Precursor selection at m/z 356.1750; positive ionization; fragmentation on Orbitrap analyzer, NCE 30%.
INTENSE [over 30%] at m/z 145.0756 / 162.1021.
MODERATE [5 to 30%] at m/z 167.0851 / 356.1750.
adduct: [M+H]+
formula: C23H21N3O
groups: amide, benzene ring, imidazole
smiles: O=C(NCCc1nc2ccccc2[nH]1)C(c1ccccc1)c1ccccc1
